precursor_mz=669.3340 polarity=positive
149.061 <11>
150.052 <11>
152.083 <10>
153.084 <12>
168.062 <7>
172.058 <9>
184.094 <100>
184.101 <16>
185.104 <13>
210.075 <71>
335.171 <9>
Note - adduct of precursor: [2M+H]+. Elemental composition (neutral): C14H21F3N4O2. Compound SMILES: Cn1cc(CCNC(=O)N2CCC(C(O)C(F)(F)F)CC2)cn1. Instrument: Bruker timsTOF Pro 2. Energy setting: 60 eV. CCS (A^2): 226.2.
